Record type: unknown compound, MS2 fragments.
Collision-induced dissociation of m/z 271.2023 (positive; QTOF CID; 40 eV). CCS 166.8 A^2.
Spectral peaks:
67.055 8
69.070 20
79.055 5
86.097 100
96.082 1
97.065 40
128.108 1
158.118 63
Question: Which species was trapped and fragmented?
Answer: [M+H]+
Question: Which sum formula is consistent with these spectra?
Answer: C14H26N2O3
Question: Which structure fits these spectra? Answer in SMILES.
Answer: CCC(C)C(N)C(=O)N1CCOC2(CCOCC2)C1
